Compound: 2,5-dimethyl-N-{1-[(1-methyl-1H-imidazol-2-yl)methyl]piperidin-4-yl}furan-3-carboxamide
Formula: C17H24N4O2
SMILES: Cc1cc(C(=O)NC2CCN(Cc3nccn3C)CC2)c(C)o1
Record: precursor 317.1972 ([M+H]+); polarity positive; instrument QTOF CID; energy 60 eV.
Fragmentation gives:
mz,intensity,formula
81.034,10,C5H5O+
95.061,36,C5H7N2+
123.045,100,C7H7O2+
CCS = 178.0
